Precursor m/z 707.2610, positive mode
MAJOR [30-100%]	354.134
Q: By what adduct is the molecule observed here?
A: [2M+H]+
Q: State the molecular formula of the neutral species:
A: C20H19NO5
Q: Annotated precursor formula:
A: C40H39N2O10+
Q: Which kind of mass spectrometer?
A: Bruker timsTOF Pro 2
Q: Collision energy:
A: 20 eV
Q: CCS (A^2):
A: 258.4
